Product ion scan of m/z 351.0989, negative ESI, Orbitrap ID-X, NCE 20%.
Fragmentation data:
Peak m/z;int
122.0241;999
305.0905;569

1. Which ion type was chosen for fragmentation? [M+HCOO]-
2. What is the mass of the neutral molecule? 306.1004
3. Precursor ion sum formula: C19H15N2O5-
4. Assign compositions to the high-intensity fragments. 122.0241 C6H4NO2-
5. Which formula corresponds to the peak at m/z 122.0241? C6H4NO2-
6. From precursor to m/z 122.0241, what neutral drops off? C13H11NO3
7. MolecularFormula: C18H14N2O3
8. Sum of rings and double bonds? 13
9. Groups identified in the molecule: ester; amide; benzene ring; pyridine
10. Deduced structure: O=C(COC(=O)c1cccnc1)Nc1ccc2ccccc2c1
11. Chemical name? 2-(naphthalen-2-ylamino)-2-oxoethyl pyridine-3-carboxylate
